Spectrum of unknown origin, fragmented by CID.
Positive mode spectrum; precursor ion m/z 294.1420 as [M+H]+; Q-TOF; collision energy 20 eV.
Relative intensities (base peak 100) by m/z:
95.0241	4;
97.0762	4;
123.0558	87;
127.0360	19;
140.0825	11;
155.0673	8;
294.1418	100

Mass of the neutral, [M+H]+ basis: 294.1420 - 1.0073 = 293.1347 Da
Accurate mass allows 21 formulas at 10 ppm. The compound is C15H17F2N3O (+2.6 ppm, 8 rings plus double bonds).
Subformula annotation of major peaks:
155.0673 C9H9F2+, loss of C6H9N3O
140.0825 C6H10N3O+, loss of C9H8F2
127.0360 C7H5F2+, loss of C8H13N3O
123.0558 C6H7N2O+, loss of C9H11F2N
97.0762 C5H9N2+, loss of C10H9F2NO
95.0241 C4H3N2O+, loss of C11H15F2N
Cleavage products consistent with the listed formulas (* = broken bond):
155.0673 *CC(C)c1ccc(F)c(F)c1
140.0825 *NC(=O)c1cnn(CC)c1
127.0360 *C(*)c1ccc(F)c(F)c1
123.0558 *C(=O)c1cnn(CC)c1
The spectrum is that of N-[2-(3,4-difluorophenyl)propyl]-1-ethyl-1H-pyrazole-4-carboxamide, C15H17F2N3O, SMILES CCn1cc(C(=O)NCC(C)c2ccc(F)c(F)c2)cn1.
